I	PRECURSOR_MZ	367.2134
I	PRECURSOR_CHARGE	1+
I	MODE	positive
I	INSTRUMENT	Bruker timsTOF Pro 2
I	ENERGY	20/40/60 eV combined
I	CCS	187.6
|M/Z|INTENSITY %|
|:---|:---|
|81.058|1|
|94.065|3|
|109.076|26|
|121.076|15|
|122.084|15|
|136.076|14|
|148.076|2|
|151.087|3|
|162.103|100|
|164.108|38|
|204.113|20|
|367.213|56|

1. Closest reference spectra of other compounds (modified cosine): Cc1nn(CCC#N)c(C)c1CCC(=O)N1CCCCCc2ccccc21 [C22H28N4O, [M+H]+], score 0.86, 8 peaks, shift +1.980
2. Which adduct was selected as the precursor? [M+H]+
3. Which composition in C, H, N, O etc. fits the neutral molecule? C21H26N4O2
4. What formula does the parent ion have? C21H27N4O2+
5. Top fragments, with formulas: 164.108 C10H14NO+; 162.103 C9H12N3+; 109.076 C6H9N2+
6. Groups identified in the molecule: amide; methoxy; nitrile; benzene ring; pyrazole
7. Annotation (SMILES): COc1ccc2c(c1)CCCN2C(=O)CCc1c(C)nn(CCC#N)c1C
